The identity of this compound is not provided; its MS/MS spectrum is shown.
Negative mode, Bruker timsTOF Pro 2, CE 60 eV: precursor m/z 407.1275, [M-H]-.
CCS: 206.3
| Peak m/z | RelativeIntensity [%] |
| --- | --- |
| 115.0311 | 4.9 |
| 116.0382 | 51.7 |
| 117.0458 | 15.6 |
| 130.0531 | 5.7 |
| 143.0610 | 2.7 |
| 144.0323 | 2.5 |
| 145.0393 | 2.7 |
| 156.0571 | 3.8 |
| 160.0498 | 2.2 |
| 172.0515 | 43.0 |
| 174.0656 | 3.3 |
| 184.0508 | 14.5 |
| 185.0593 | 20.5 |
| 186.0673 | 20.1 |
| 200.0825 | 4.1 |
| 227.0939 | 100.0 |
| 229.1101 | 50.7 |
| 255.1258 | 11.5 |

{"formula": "C22H21ClN4O2", "smiles": "O=C(c1ccc2[nH]cnc2c1)N1CCN(C(=O)C2(c3cccc(Cl)c3)CC2)CC1", "name": "5-{4-[1-(3-chlorophenyl)cyclopropanecarbonyl]piperazine-1-carbonyl}-1H-1,3-benzodiazole"}
